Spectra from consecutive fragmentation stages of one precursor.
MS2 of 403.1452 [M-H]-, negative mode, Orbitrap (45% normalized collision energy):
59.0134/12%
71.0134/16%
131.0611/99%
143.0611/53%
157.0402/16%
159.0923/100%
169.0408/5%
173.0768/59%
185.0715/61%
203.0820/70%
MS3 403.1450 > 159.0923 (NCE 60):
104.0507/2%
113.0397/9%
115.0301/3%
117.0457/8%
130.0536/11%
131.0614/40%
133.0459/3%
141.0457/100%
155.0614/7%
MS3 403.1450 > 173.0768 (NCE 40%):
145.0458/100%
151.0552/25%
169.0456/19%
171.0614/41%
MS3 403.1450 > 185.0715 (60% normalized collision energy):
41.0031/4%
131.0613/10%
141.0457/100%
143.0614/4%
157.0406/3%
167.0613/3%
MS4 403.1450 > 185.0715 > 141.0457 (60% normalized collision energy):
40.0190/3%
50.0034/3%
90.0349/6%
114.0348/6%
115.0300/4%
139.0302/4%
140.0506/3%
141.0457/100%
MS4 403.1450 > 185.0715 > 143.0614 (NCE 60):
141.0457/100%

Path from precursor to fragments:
C24H20FN2O3- -(C14H9FO3)-> C10H11N2-
C24H20FN2O3- -(C12H10N2O3)-> C12H10F-
C24H20FN2O3- -(C13H11FO2)-> C11H9N2O- -(C2H4O)-> C9H5N2-
C24H20FN2O3- -(C13H11FO2)-> C11H9N2O- -(C2H2O)-> C9H7N2-
Which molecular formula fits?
C24H21FN2O3
Compound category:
Naphthalenes
Deduced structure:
CC(C(=O)Nc1cc(C#N)ccc1CCCC(=O)O)c1ccc(F)c2ccccc12
Which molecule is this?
ONO-AE3-208
